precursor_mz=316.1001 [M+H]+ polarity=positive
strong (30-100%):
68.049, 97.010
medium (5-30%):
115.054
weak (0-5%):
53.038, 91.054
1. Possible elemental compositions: C17H17NO3S (-0.3 ppm), C15H19F2NS2 (+0.4 ppm), C9H21N3O5S2 (+1.8 ppm), C10H11F6N5 (+3.0 ppm); 25 CHNOPSFCl formulas within 5 ppm
2. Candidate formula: C17H17NO3S
3. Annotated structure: COc1ccccc1OCC#CCNC(=O)Cc1cccs1
4. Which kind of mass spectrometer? Orbitrap ID-X
5. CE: NCE 60
